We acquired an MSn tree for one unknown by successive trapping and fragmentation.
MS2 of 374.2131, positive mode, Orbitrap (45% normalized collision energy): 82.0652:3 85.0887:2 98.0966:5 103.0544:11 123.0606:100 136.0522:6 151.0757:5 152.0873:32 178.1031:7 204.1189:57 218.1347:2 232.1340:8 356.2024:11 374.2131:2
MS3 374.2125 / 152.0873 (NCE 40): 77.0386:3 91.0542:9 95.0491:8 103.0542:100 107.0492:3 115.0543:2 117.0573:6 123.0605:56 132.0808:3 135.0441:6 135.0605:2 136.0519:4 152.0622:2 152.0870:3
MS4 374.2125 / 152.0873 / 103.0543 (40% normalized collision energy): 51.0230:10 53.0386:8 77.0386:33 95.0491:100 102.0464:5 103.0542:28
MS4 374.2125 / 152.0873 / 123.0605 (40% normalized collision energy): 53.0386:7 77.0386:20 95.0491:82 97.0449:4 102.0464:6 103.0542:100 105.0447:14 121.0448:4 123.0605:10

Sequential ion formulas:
C22H29FNO3+, minus C13H18O3 gives C9H11FN+, minus CH4FN gives C8H7+
C22H29FNO3+, minus C13H18O3 gives C9H11FN+, minus CH3N gives C8H8F+
1. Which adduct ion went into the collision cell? [M+H]+
2. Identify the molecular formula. C22H28FNO3
3. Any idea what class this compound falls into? Methoxybenzenes
4. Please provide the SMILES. COc1cccc(C(O)C2CCN(CCc3ccc(F)cc3)CC2)c1OC
5. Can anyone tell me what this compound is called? Volinanserin
